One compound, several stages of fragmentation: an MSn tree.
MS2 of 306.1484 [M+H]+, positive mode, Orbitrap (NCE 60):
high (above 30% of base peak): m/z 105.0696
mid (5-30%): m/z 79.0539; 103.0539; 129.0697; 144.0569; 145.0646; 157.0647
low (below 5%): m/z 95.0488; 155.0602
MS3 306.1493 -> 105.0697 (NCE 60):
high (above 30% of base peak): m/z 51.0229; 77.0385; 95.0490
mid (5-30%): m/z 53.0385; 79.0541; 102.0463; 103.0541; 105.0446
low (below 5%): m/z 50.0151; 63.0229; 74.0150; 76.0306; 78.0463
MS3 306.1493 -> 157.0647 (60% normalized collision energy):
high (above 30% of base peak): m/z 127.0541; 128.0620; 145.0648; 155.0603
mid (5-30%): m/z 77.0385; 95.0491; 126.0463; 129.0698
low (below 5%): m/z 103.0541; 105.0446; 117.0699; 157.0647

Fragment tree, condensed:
C20H20NO2+ -(C12H11NO2)-> C8H9+
C20H20NO2+ -(C9H11NO)-> C11H9O+
{"formula": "C20H19NO2", "smiles": "CC(NC(=O)COc1cccc2ccccc12)c1ccccc1"}
